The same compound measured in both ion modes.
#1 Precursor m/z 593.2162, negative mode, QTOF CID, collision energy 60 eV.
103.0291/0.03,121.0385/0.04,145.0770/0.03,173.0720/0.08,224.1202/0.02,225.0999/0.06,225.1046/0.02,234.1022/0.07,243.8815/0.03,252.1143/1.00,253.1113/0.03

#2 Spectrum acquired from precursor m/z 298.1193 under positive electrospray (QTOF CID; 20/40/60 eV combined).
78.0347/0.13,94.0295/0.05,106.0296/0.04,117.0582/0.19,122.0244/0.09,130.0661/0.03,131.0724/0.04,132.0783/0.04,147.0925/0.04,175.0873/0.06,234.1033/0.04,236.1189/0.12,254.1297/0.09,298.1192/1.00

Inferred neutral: 297.1117 from 593.2162 as [2M-H]-; 297.1120 from 298.1193 as [M+H]+
Formula: C16H15N3O3
Fragments: from the [2M-H]- precursor, 252.1143 C15H14N3O-, 234.1022 C15H12N3-, 173.0720 C10H9N2O-
Smiles: Cc1ccnc(NC(=O)c2cccc(C(=O)O)n2)c1C1CC1
Name: 6-[(3-cyclopropyl-4-methylpyridin-2-yl)carbamoyl]pyridine-2-carboxylic acid
